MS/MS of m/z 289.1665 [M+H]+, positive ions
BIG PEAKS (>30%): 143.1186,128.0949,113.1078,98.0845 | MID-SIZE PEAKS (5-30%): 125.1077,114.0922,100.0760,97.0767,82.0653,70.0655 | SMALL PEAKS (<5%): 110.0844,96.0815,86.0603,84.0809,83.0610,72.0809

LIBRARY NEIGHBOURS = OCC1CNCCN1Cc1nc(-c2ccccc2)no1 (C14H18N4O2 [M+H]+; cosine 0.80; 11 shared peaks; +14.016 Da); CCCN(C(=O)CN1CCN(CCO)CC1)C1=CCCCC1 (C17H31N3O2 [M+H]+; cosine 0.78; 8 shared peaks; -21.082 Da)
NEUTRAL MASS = 288.1586
FORMULA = C15H20N4O2
FRAGMENTS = 143.1186 C7H15N2O+, 128.0949 C6H12N2O+, 125.1077 C7H13N2+, 113.1078 C6H13N2+, 100.0760 C5H10NO+, 98.0845 C5H10N2+, 97.0767 C5H9N2+, 70.0655 C4H8N+
SMILES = OCCC1CN(Cc2nc(-c3ccccc3)no2)CCN1
INSTRUMENT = Bruker timsTOF Pro 2
COLLISION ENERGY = 40 eV
CCS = 169.9
